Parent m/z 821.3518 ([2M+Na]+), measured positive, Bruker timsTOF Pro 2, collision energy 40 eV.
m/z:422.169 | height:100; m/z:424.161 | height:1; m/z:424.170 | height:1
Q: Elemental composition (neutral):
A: C22H21N7O
